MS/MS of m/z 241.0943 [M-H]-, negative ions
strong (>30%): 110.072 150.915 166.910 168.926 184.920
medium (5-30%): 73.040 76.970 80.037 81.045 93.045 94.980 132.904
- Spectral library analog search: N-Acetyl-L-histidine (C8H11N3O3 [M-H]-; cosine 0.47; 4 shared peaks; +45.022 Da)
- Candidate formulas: C9H14N4O4 (+0.3 ppm), C7H16F2N4OS (+1.2 ppm), C9H20ClFN2S (-1.6 ppm), C6H15FN4O5 (-4.4 ppm), C11H21Cl2F (+4.7 ppm)
- Which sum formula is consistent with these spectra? C9H14N4O4
- Degrees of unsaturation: 5
- MS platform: Orbitrap ID-X
- CE: 60% (normalized)
